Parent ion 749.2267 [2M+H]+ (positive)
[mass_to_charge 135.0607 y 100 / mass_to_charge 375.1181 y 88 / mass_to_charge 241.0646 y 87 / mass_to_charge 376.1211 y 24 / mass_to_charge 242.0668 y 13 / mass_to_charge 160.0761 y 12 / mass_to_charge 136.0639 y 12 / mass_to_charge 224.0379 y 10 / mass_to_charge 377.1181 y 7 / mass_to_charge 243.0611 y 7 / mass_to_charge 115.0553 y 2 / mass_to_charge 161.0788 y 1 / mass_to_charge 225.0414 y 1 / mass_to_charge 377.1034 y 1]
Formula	C19H19FN2O3S
Fragments	224.0379 C10H10NO3S+, 160.0761 C10H10NO+, 135.0607 C9H8F+
Groups	amide, sulfonamide, benzene ring, aryl fluoride
Smiles	NS(=O)(=O)c1cc(C(=O)NC2CCc3cc(F)ccc32)cc2c1CCC2
Name	N-(5-fluoro-2,3-dihydro-1H-inden-1-yl)-7-sulfamoyl-2,3-dihydro-1H-indene-5-carboxamide
Instrument	Bruker timsTOF Pro 2
Collision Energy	stepped 20/40/60 eV
Ccs	269.3
